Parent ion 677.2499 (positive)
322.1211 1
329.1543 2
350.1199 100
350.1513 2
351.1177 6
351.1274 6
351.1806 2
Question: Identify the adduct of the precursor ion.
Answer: [2M+Na]+
Question: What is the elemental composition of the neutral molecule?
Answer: C14H16F3N5O
Question: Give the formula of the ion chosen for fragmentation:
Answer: C28H32F6N10NaO2+
Question: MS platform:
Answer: Bruker timsTOF Pro 2
Question: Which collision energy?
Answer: 40 eV
Question: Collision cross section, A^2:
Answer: 240.5
